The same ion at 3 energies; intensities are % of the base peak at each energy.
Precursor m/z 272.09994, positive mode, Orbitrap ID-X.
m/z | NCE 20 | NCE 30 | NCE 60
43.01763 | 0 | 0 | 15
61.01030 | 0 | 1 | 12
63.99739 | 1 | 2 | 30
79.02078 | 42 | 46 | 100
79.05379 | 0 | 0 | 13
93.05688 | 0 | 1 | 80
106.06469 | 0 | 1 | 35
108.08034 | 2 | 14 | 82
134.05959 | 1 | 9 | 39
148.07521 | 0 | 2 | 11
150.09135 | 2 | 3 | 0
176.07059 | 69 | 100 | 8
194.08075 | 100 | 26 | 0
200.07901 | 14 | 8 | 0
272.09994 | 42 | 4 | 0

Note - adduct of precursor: [M+Na]+
Molecular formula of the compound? C12H15N3O3
Proposed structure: Cc1cc(=O)n(CCC(=O)O)c2nn(C)c(C)c12
